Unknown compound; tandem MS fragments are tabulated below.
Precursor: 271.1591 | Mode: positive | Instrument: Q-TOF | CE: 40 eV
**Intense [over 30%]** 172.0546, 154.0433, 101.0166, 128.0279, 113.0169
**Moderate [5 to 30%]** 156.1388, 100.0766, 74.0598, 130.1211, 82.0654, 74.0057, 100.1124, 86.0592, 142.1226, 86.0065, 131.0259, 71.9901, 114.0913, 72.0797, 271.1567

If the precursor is [M+H]+, then M = 271.1591 - 1.0073 = 270.1518 Da.
Exam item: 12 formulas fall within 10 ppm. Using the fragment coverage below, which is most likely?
C12H22N4OS +1.4 ppm, 98%
C10H24FN2O3P +3.6 ppm, 86%
C9H20F2N4O3 +5.5 ppm, 91%
In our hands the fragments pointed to C12H22N4OS: +1.4 ppm, RDBE 4.
Identify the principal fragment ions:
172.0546 C6H10N3OS+, loss of C6H13N
156.1388 C9H18NO+, loss of C3H5N3S
154.0433 C6H8N3S+, loss of C6H15NO
130.1211 C7H16NO+, loss of C5H7N3S
128.0279 C4H6N3S+, loss of C8H17NO
113.0169 C4H5N2S+, loss of C8H18N2O
101.0166 C3H5N2S+, loss of C9H18N2O
100.0766 C5H10NO+, loss of C7H13N3S; methylene-morpholinium
74.0598 C3H8NO+, loss of C9H15N3S
Best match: Cc1nsc(NCC2CN(CC(C)C)CCO2)n1 [C12H22N4OS]
